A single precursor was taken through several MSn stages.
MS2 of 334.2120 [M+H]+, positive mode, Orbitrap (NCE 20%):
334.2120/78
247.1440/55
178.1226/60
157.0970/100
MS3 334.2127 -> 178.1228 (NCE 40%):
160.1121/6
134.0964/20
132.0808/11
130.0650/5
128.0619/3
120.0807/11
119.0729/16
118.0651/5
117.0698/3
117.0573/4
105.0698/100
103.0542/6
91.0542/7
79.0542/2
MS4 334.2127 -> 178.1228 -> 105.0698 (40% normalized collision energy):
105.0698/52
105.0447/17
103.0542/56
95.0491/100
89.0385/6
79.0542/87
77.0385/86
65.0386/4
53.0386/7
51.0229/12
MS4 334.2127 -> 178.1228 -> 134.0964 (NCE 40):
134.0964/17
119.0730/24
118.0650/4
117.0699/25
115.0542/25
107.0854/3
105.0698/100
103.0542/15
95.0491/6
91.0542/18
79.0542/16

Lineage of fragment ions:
C18H28N3O3+ -(C7H12N2O2)-> C11H16NO+ -(C3H7NO)-> C8H9+
C18H28N3O3+ -(C7H12N2O2)-> C11H16NO+ -(C2H4O)-> C9H12N+
1. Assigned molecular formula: C18H27N3O3
2. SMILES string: O=C(NCCN1CCOCC1)N1CCCOC(c2ccccc2)C1
